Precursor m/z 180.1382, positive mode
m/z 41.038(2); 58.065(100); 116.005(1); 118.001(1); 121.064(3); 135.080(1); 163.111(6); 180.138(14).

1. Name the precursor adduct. [M+H]+
2. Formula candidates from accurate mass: C11H17NO (-0.5 ppm)
3. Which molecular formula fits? C11H17NO
4. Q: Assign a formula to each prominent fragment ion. 163.111 C11H15O+; 58.065 C3H8N+
5. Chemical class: Benzenoids > Phenol ethers
6. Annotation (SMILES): Cc1cccc(C)c1OCC(C)N
7. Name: Mexiletine
8. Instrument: Orbitrap ID-X
9. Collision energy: NCE 15%
